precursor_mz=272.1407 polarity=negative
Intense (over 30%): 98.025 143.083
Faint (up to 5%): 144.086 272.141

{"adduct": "[M-H]-", "neutral_mass": "273.1477", "formula": "C15H19N3O2", "rdbe": "8", "name": "(2S)-2-acetamido-3-(1H-indol-3-yl)-N,N-dimethylpropanamide", "smiles": "O=C(C)NC(Cc1c[nH]c2ccccc12)C(=O)N(C)C", "instrument": "Bruker timsTOF Pro 2", "collision_energy": "20/40/60 eV combined", "ccs": "164.4"}
